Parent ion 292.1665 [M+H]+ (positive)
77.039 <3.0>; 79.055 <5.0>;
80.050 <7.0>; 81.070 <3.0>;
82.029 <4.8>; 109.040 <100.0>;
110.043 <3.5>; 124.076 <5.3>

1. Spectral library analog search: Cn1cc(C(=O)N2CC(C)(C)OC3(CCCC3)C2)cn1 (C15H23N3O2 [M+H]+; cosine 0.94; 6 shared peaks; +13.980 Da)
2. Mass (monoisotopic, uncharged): 291.1583
3. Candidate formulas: C15H21N3O3 (+3.2 ppm), C10H22ClN7O (+6.1 ppm), C15H21F4N (-6.1 ppm), C12H25N3O3S (-8.4 ppm), C10H19F2N7O (-9.2 ppm); 15 CHNOPSFCl formulas within 10 ppm
4. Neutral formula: C15H21N3O3
5. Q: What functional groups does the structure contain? carboxylic acid; amide; pyrrolidine; pyrazole
6. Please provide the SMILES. N1(C(=O)c2cn(C(C)C)nc2C)C2CCC1C(C(=O)O)C2
7. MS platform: Bruker timsTOF Pro 2
8. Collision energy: 60 eV
9. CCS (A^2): 167.1
